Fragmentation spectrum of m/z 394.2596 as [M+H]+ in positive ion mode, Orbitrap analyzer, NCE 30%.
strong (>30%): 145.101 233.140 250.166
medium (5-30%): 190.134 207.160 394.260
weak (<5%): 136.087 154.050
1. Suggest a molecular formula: C23H31N5O
2. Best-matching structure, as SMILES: Cc1ccc2c(c1)C(NC(=O)NC1CCN(c3cc(C)nc(C)n3)CC1)CCC2
